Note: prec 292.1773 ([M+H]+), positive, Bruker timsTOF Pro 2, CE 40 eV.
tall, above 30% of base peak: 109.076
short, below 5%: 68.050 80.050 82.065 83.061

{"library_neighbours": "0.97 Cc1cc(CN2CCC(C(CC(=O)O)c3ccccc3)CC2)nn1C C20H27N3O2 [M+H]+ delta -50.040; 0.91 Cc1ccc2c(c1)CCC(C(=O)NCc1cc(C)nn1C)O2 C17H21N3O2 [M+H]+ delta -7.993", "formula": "C14H21N5O2", "smiles": "CC(NC(=O)N1CC(=O)N(CC2CC2)C1)c1ccn(C)n1"}
